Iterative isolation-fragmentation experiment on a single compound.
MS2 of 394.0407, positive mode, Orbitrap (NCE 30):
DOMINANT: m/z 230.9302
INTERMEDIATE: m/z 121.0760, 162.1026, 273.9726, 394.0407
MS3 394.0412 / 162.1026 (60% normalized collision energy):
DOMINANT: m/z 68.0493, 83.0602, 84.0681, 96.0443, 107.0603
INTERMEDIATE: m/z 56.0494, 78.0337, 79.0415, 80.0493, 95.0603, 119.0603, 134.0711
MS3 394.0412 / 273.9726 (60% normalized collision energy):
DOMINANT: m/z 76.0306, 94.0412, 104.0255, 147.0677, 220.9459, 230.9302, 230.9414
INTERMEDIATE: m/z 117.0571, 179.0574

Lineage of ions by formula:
C16H17IN3O+, minus C7H5IO gives C9H12N3+
C16H17IN3O+, minus C7H8N2 gives C9H9INO+
adduct: [M+H]+
formula: C16H16IN3O
smiles: O=C(c1cccc(I)c1)N1CCN(c2ccccn2)CC1
